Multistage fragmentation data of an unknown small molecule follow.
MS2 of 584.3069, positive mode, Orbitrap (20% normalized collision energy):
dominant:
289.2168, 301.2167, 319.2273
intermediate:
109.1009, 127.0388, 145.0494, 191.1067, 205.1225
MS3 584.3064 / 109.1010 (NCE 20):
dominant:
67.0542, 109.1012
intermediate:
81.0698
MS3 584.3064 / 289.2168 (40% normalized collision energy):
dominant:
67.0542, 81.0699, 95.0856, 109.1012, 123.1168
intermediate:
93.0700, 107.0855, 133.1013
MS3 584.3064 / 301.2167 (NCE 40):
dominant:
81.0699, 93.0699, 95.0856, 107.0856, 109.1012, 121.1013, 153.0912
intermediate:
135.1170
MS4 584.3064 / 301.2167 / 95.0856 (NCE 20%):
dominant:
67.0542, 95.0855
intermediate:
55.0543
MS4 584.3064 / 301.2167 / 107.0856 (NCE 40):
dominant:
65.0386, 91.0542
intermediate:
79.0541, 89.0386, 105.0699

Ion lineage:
C29H46NO11+, minus C21H33NO11 gives C8H13+
C29H46NO11+, minus C10H17NO9 gives C19H29O2+
C29H46NO11+, minus C9H17NO9 gives C20H29O2+, minus C13H18O2 gives C7H11+
C29H46NO11+, minus C9H17NO9 gives C20H29O2+, minus C12H18O2 gives C8H11+
Which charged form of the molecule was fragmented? [M+NH4]+. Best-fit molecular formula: C29H42O11. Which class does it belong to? Lipids and lipid-like molecules > Prenol lipids > Terpene glycosides. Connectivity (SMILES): C=C1CCC2C(C)(COC3OC(COC(=O)CC(=O)O)C(O)C(O)C3O)CCCC2(C)C1CCC1=CCOC1=O.
